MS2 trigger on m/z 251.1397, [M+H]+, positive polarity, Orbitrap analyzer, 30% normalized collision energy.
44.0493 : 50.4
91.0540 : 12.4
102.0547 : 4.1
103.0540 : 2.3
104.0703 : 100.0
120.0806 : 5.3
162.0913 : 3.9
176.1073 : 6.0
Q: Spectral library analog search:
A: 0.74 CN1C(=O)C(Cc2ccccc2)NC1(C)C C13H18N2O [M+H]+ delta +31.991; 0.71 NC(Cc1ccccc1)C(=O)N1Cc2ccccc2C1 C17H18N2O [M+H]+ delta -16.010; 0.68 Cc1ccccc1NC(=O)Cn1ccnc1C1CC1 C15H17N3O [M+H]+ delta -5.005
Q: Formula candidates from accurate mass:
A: C10H19FN2O4 (-1.8 ppm), C13H18N2O3 (+2.7 ppm), C11H20F2N2S (+3.6 ppm), C12H23ClO3 (-4.6 ppm); 5 CHNOPSFCl formulas within 5 ppm
Q: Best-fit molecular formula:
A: C13H18N2O3
Q: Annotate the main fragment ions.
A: 104.0703 C4H10NO2+; 91.0540 C7H7+; 44.0493 C2H6N+
Q: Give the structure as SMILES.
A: COC(=O)C(C)NC(=O)C(CN)c1ccccc1
